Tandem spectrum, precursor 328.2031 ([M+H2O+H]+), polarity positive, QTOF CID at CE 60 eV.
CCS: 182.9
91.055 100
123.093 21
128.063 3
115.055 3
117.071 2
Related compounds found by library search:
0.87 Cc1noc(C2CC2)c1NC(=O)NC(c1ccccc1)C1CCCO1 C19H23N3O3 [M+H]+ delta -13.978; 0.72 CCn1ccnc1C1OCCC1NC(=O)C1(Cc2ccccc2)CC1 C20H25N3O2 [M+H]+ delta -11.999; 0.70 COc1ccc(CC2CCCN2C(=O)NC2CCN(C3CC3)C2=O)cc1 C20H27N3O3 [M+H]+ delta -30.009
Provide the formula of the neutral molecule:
C19H23N3O
Top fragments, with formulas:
123.093 C7H11N2+; 91.055 C7H7+
Structure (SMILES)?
Cc1ccc(N2CCCC2)c(C(=O)NCc2ccc(C)nc2)c1
